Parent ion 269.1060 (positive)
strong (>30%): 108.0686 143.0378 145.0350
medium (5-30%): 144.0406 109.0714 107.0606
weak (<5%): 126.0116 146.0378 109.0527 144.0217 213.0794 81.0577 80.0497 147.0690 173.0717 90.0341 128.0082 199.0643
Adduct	[M+H]+
Candidate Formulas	C13H17ClN2O2 (+3.2 ppm), C11H13FN4O3 (+5.8 ppm), C9H21N2O3PS (-8.7 ppm); 23 CHNOPSFCl formulas within 10 ppm
Formula	C13H17ClN2O2
Rdbe	6
Name	N-(4-chloro-3-propanamidophenyl)butanamide
Smiles	C(=O)(CCC)Nc1ccc(Cl)c(NC(=O)CC)c1
Instrument	Bruker timsTOF Pro 2
Collision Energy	40 eV
Ccs	161.4
